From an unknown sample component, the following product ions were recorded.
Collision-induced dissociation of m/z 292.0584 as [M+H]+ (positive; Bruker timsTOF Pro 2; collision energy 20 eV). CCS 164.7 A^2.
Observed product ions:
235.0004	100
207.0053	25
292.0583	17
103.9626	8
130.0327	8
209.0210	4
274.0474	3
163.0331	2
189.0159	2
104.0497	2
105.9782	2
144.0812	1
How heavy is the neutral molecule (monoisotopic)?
291.0500
What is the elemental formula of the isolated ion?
C13H14N3OS2+
Identify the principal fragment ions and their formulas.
235.0004 C10H7N2OS2+; 209.0210 C9H9N2S2+; 207.0053 C9H7N2S2+; 130.0327 C5H8NOS+
Determine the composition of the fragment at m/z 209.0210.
C9H9N2S2+
Determine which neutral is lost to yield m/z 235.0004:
C3H7N
What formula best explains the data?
C13H13N3OS2
RDB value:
9
Functional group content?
amide; thioether; benzene ring
Annotated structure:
C=CCNC(=O)CSc1nc(-c2ccccc2)ns1
